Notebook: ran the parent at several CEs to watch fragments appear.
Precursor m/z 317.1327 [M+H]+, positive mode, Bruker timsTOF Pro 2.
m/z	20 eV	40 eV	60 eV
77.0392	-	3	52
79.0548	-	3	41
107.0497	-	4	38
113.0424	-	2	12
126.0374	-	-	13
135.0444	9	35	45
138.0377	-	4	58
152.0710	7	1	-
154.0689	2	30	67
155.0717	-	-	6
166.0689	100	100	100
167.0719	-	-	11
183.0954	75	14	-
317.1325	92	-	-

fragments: 183.0954 C9H15N2S+; 166.0689 C9H12NS+; 154.0689 C8H12NS+; 138.0377 C7H8NS+; 135.0444 C8H7O2+; 126.0374 C6H8NS+; 107.0497 C7H7O+; 79.0548 C6H7+
formula: C17H20N2O2S
name: 2-hydroxy-5-methyl-N-[2-(4,5,6,7-tetrahydro-1,3-benzothiazol-2-yl)ethyl]benzamide
smiles: Cc1ccc(O)c(C(=O)NCCc2nc3c(s2)CCCC3)c1
